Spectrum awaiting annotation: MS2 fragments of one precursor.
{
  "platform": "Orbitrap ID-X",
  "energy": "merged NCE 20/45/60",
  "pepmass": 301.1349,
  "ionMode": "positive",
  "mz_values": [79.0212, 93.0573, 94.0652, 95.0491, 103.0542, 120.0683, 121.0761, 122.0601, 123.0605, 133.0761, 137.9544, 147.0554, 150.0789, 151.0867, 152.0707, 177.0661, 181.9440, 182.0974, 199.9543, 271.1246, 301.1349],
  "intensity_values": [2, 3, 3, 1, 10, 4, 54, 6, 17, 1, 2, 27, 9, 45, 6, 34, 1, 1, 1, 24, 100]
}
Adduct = [M+H]+
Neutral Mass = 300.1274
Precursor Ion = C17H18FN2O2+
Fragments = 271.1246 C16H16FN2O+, 177.0661 C9H9N2O2+, 151.0867 C8H11N2O+, 147.0554 C8H7N2O+, 121.0761 C7H9N2+
Neutral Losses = CH2O (formaldehyde) to 271.1246
Formula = C17H17FN2O2
Rdbe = 10
Groups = amide, benzene ring, pyridine, aryl fluoride
Smiles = CC(C(=O)Nc1cnc2c(c1)COCC2)c1cccc(F)c1
